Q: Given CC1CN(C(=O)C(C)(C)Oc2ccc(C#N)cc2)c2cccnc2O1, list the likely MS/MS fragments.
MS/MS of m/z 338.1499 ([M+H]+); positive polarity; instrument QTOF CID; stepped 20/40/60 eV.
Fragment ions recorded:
**dominant [over 30%]** 95.038,150.080,338.151
**intermediate [5 to 30%]** 94.030,110.049,120.046,121.042,123.067,133.077,149.072,160.077,220.121
**minor [up to 5%]** 102.035,108.045,122.061,219.114
